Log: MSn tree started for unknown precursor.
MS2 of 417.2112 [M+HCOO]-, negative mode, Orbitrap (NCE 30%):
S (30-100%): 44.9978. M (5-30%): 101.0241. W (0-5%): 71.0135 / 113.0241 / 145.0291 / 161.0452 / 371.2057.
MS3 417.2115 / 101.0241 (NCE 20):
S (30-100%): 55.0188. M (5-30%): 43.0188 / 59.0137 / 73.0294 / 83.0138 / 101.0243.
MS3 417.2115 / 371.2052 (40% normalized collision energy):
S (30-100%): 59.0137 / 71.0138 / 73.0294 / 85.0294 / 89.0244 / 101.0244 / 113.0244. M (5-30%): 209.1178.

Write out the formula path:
C20H33O9-, minus C16H28O6 gives C4H5O3-
C20H33O9-, minus CH2O2 gives C19H31O7-
{"formula": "C19H32O7", "np_class": "Terpenoids > Apocarotenoids", "smiles": "CC1=CC(=O)CC(C)(C)C1CCC(C)OC1OC(CO)C(O)C(O)C1O", "name": "3,5,5-Trimethyl-4-[3-(beta-D-glucopyranosyloxy)butyl]-2-cyclohexene-1-one", "reported_from": "Epimedium sagittatum, Epimedium grandiflorum"}
